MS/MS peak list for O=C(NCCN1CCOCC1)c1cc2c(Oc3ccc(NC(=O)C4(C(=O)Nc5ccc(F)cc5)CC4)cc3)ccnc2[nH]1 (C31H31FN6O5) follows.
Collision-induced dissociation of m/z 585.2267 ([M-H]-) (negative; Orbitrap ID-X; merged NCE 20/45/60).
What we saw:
s (30-100%): 224.0822 [C13H10N3O-], 250.0613 [C14H8N3O2-], 292.1083 [C17H14N3O2-], 406.1505 [C21H20N5O4-], 585.2247 [C31H30FN6O5-]. m (5-30%): 110.0409 [C6H5FN-], 132.0327, 134.0245 [C7H4NO2-], 175.0635, 176.0715 [C10H10NO2-], 178.0669 [C10H9FNO-], 380.1712 [C20H22N5O3-], 448.1977 [C24H26N5O4-], 473.1166, 517.1053. w (0-5%): 197.0718, 222.0665 [C13H8N3O-].
